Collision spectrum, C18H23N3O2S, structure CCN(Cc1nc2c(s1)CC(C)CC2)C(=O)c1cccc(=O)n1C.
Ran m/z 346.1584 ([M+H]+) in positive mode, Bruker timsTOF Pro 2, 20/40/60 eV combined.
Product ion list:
# Product m/z	Relative %
81.071	3
91.055	7
97.011	3
108.045	3
108.082	4
112.022	6
125.042	4
132.081	2
137.030	3
138.038	3
151.046	10
166.069	100
181.098	9
346.159	36
Collision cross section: 184.9
